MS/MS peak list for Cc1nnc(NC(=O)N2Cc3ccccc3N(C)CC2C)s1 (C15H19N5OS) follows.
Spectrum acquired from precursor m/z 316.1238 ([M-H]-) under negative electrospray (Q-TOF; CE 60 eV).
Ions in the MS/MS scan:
175.1231=100.0 "C11H15N2-"
116.0503=93.6 "C8H6N-"
243.1246=93.6
106.0661=70.4 "C7H8N-"
114.0121=37.1 "C3H4N3S-"
130.0656=19.8 "C9H8N-"
124.0508=18.2
134.0978=18.0 "C9H12N-"
72.9872=15.6
82.0177=15.0
118.0680=9.1
118.0634=9.0
131.0626=8.4 "C8H7N2-"
144.0812=8.2 "C10H10N-"
142.0663=7.5 "C10H8N-"
68.0138=6.8 "C3H2NO-"
74.0065=6.4
141.0449=5.9 "C9H5N2-"
120.0789=5.1
186.0792=4.6
